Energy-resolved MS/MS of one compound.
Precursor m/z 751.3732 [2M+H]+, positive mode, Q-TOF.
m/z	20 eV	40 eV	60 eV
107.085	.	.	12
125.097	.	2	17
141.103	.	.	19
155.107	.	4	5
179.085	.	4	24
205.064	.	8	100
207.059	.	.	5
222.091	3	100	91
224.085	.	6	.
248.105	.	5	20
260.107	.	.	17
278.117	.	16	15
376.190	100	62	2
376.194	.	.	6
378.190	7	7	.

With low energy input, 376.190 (C16H30N3O5S+) is the prominent product ion; with high energy input, 205.064 (C7H13N2O3S+) is.
For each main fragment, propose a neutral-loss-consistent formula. 376.190 C16H30N3O5S+; 278.117 C10H20N3O4S+; 248.105 C9H18N3O3S+; 222.091 C7H16N3O3S+; 205.064 C7H13N2O3S+; 141.103 C7H13N2O+; 125.097 C8H13O+; 107.085 C8H11+. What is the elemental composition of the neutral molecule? C16H29N3O5S. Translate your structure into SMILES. CCNS(=O)(=O)C1CCN(C(=O)NC2CCOC3(CCOCC3)C2)C1. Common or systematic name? N-{1,9-dioxaspiro[5.5]undecan-4-yl}-3-(ethylsulfamoyl)pyrrolidine-1-carboxamide.
